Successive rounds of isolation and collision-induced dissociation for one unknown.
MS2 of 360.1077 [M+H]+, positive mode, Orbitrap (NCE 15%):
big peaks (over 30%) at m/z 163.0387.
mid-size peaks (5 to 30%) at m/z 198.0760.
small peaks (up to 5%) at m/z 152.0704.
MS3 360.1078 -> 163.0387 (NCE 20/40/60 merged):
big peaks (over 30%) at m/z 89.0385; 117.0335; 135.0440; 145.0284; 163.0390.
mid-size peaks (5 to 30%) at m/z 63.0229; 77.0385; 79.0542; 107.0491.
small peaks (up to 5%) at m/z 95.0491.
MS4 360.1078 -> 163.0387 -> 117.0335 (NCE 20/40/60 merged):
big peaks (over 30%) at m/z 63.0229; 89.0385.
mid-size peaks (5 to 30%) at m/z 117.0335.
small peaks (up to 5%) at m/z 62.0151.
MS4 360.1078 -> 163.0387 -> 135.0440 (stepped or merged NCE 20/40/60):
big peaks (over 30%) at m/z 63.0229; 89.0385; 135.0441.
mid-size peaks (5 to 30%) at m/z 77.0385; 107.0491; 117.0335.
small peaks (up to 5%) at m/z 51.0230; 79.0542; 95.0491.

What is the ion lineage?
C18H18NO7+ -(C9H11NO4)-> C9H7O3+ -(CH2O2)-> C8H5O+
C18H18NO7+ -(C9H11NO4)-> C9H7O3+ -(CO)-> C8H7O2+
1. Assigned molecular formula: C18H17NO7
2. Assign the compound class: Amino acids, peptides, and analogues
3. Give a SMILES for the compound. Oc1ccc(C=CC(=O)NC(Cc2ccc(O)c(O)c2)C(=O)O)cc1O
4. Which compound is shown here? trans-Clovamide
5. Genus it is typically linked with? Trifolium
